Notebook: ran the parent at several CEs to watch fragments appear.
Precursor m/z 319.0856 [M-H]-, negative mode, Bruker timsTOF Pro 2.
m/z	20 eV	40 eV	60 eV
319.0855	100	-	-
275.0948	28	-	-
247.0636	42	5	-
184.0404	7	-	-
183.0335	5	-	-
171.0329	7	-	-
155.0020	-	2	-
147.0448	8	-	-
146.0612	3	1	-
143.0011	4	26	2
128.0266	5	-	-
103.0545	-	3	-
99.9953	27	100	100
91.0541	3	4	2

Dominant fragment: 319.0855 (C16H16ClN2O3-) at low energy, 99.9953 (C4H3ClN-) at high energy.
fragments: 275.0948 C15H16ClN2O-; 247.0636 C13H12ClN2O-; 143.0011 C5H4ClN2O-; 99.9953 C4H3ClN-
formula: C16H17ClN2O3
smiles: CCn1cc(Cl)cc1C(=O)NC(Cc1ccccc1)C(=O)O
